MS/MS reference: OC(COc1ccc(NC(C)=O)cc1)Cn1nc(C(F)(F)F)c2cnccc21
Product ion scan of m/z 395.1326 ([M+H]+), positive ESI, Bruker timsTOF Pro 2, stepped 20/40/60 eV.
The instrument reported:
109.053 | 3.1
120.082 | 2.4
132.057 | 5.7
148.077 | 2.8
168.037 | 3.2
176.082 | 2.2
181.046 | 8.2
188.044 | 18.4
200.044 | 39.9
201.051 | 20.0
228.075 | 10.3
244.070 | 17.3
353.123 | 17.9
375.127 | 2.7
377.123 | 2.5
395.134 | 100.0
